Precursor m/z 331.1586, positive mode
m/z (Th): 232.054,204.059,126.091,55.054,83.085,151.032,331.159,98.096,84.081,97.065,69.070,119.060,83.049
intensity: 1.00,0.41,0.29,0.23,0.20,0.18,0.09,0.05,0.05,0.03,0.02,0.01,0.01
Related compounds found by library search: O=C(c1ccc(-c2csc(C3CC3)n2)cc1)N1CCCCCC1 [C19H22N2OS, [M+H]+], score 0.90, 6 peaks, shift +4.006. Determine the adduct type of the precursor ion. [M+H]+. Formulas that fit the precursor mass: C17H22N4OS (-0.3 ppm), C9H24ClFN8S (-1.2 ppm), C9H26N6O3S2 (+1.6 ppm), C14H28F2O2S2 (+4.4 ppm), C18H23N2O2P (+4.9 ppm); 24 CHNOPSFCl formulas within 5 ppm. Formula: C17H22N4OS. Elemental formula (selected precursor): C17H23N4OS+. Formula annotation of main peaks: 232.054 C11H10N3OS+, 204.059 C10H10N3S+, 126.091 C7H12NO+, 83.085 C6H11+, 55.054 C4H7+. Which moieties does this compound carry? amide, pyridine, piperidine, thiazole. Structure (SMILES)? Cc1ccnc(Nc2nc(C)c(C(=O)N3CCC(C)CC3)s2)c1. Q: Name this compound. 4-METHYL-N-[4-METHYL-5-(4-METHYLPIPERIDINE-1-CARBONYL)-1,3-THIAZOL-2-YL]PYRIDIN-2-AMINE. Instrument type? Orbitrap ID-X. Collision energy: 45% (normalized).
